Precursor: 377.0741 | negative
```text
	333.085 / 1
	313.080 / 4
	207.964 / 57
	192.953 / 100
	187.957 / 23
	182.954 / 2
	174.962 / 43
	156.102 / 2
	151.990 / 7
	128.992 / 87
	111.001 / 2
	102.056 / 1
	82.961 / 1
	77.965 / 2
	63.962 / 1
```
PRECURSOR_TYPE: [M-H]-. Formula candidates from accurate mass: C15H20ClFN2O4S (-0.7 ppm), C17H21Cl2FO4 (+3.4 ppm), C20H17ClF2O3 (-5.4 ppm), C13H16F6N2O2S (-6.1 ppm), C11H18N6O5S2 (+8.9 ppm); 168 CHNOPSFCl formulas within 10 ppm. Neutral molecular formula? C15H20ClFN2O4S. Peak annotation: 207.964 C6H4ClFNO2S-; 192.953 C6H3ClFO2S-; 187.957 C6H3ClNO2S-; 128.992 C6H3ClF-. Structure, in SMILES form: C1CC(N(CC)CC(=O)O)CCN1S(=O)(=O)c1cccc(Cl)c1F. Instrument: Bruker timsTOF Pro 2. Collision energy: 40 eV. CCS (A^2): 179.4.
